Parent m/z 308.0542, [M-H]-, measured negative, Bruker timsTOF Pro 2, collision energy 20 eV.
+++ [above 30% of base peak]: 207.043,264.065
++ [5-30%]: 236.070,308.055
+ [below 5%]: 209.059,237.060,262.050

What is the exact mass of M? 309.0613. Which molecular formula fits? C15H10F3NO3. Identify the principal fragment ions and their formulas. 264.065 C14H9F3NO-, 262.050 C14H7F3NO-, 236.070 C13H9F3N-, 209.059 C12H8F3-, 207.043 C12H6F3-. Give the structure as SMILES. O=C(O)CNC(=O)c1ccc(-c2cc(F)c(F)c(F)c2)cc1.
